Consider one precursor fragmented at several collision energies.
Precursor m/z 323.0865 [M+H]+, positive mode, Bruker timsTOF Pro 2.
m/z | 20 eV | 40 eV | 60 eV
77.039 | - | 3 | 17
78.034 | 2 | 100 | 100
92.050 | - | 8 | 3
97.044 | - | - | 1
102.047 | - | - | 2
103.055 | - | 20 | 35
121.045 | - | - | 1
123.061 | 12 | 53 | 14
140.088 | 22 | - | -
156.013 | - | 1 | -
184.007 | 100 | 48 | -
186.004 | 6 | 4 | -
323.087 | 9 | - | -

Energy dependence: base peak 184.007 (C7H6NO3S+) at low CE -> 78.034 (C5H4N+) at high CE.
Fragments: 184.007 C7H6NO3S+, 140.088 C8H11FN+, 123.061 C8H8F+, 78.034 C5H4N+, 77.039 C6H5+
Formula: C15H15FN2O3S
Smiles: O=C(CS(=O)(=O)c1ccccn1)NCCc1ccc(F)cc1
